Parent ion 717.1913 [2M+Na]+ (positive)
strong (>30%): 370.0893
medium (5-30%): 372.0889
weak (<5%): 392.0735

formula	C15H19F2NO4S
instrument	Bruker timsTOF Pro 2
collision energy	60 eV
ccs	250.2
